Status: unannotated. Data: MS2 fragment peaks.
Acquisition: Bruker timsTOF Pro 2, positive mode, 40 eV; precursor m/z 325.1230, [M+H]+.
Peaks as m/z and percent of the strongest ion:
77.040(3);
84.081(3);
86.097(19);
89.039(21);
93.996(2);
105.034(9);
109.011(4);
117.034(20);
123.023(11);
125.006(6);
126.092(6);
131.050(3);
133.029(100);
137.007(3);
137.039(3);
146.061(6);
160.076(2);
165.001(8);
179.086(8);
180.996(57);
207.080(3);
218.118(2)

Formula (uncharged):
C15H20N2O4S
Annotated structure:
CNC(=O)C(CC(C)C)NS(=O)(=O)c1cc2ccccc2o1
